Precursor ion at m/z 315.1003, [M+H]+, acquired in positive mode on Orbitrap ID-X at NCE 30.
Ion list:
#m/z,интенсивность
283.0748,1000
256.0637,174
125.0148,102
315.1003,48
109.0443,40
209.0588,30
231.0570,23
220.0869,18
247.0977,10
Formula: C16H15ClN4O
Smiles: COC(CNc1ncnc2ncccc12)c1ccccc1Cl
